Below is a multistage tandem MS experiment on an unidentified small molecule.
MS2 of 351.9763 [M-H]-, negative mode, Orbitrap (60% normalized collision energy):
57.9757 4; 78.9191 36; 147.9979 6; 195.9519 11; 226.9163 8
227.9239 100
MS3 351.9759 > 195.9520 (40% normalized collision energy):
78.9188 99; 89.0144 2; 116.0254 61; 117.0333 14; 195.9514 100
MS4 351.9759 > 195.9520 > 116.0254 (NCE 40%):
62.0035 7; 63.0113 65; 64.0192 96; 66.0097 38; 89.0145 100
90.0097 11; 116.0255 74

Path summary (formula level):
C13H11BrN3O2S- -(C7H8O2S)-> C6H3BrN3- -(BrH)-> C6H2N3-
Question: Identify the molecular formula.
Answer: C13H12BrN3O2S
Question: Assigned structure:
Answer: O=C1OC(CSc2nc3ncc(Br)cc3[nH]2)CC12CC2
